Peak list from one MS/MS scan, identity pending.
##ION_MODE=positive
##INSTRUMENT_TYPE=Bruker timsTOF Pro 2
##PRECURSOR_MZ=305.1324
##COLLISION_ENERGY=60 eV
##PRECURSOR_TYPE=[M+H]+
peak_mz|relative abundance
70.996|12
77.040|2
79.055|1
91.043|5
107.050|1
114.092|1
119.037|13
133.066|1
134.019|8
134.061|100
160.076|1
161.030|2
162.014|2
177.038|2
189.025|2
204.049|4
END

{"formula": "C16H20N2O2S", "smiles": "COc1ccc(-c2nc(CN3CCC(O)CC3)cs2)cc1"}
